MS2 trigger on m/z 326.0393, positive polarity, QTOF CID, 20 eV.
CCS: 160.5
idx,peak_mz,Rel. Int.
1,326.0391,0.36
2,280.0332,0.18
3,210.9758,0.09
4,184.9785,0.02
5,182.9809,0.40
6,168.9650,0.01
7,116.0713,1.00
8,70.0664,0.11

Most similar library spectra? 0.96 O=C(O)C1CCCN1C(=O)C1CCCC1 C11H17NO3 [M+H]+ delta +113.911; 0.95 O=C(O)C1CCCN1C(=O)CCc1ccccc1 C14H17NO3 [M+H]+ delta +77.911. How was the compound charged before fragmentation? [M+H]+. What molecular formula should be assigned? C14H16BrNO3. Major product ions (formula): 280.0332 C13H15BrNO+, 210.9758 C9H8BrO+, 182.9809 C8H8Br+, 116.0713 C5H10NO2+, 70.0664 C4H8N+. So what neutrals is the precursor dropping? CH2O2 (formic acid (or H2O + CO)) to 280.0332. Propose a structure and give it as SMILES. O=C(O)C1CCCN1C(=O)CCc1ccccc1Br.
